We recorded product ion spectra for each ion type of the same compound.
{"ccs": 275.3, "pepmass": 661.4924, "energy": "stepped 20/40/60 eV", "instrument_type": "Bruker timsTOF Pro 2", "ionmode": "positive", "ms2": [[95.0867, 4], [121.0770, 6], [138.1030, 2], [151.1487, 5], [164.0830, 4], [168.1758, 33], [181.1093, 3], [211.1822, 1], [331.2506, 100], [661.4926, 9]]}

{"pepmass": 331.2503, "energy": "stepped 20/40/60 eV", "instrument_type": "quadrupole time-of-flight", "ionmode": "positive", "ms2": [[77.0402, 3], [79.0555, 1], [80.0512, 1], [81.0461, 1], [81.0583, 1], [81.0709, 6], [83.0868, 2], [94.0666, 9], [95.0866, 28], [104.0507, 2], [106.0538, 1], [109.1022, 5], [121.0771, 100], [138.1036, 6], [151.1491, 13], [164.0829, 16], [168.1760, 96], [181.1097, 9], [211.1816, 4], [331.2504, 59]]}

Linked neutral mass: 330.2426 from 661.4924 as [2M+H]+; 330.2430 from 331.2503 as [M+H]+
Formula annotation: C19H30N4O. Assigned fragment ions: from the [2M+H]+ precursor, 331.2506 C19H31N4O+; 168.1758 C11H22N+; 164.0830 C8H10N3O+; 151.1487 C11H19+; 121.0770 C7H9N2+. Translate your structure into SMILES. O=C(NC1CCC2(CCCCC2)CC1)NC1CCc2cn[nH]c2C1.
